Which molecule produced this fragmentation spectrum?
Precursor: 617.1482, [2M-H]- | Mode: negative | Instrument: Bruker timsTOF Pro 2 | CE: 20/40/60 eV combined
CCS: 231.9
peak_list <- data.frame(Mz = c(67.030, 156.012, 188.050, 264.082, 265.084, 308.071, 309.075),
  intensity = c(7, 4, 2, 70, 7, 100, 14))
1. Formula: C13H15N3O4S
2. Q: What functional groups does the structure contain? carboxylic acid, sulfonamide, benzene ring, pyrazole
3. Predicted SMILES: O=C(O)c1cccc(S(=O)(=O)NCCCn2cccn2)c1
